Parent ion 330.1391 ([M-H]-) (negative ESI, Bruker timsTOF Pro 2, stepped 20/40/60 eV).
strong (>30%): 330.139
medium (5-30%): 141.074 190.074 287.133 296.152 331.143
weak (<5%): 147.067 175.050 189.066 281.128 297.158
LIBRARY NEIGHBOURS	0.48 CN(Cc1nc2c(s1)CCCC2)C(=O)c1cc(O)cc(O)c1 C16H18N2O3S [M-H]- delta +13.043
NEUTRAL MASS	331.1467
FORMULA	C16H21N5OS
FRAGMENTS	147.067 C7H7N4-
GROUPS	urea, thiazole
SMILES	CN(Cc1cnccn1)C(=O)Nc1ncc(C2CCCCC2)s1
NAME	3-(5-cyclohexyl-1,3-thiazol-2-yl)-1-methyl-1-[(pyrazin-2-yl)methyl]urea
